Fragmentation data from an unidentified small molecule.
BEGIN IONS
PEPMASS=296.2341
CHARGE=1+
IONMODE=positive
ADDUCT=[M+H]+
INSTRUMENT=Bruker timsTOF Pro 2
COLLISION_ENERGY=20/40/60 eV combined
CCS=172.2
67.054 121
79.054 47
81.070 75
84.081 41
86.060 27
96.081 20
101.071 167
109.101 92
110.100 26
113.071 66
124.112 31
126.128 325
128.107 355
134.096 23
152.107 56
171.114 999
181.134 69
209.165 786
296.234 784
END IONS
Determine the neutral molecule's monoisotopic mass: 295.2260. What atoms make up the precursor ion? C16H30N3O2+. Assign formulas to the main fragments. 209.165 C12H21N2O+; 171.114 C8H15N2O2+; 128.107 C7H14NO+; 126.128 C8H16N+; 101.071 C4H9N2O+. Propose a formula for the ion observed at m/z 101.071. C4H9N2O+. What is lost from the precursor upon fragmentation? C4H9NO (morpholine) to 209.165. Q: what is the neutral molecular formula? C16H29N3O2. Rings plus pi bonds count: 4. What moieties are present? tertiary amine, urea, morpholine, pyrrolidine. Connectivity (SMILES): CC(CN1CCOCC1)NC(=O)N1CCCC1C1CCC1.
